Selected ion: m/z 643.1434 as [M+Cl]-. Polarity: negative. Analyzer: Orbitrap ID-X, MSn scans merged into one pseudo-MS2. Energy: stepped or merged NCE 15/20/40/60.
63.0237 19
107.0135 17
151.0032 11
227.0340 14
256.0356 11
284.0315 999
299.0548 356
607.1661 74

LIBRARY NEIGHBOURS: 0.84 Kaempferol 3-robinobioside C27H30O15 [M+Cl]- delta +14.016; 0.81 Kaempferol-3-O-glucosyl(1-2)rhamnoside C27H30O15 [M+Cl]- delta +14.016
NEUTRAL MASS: 608.1741
CANDIDATE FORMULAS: C28H32O15 (-0.2 ppm), C25H32N6O8S2 (+2.8 ppm), C21H38Cl2F4N2O7S (+4.5 ppm); 467 CHNOPSFCl formulas within 5 ppm
FORMULA: C28H32O15
FRAGMENTS: 607.1661 C28H31O15-
CLASS: Phenylpropanoids and polyketides > Flavonoids > Flavonoid glycosides
NP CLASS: Shikimates and Phenylpropanoids > Flavonoids
SMILES: COc1ccc(-c2cc(=O)c3c(O)cc(OC4OC(COC5OC(C)C(O)C(O)C5O)C(O)C(O)C4O)cc3o2)cc1O
NAME: diosmin
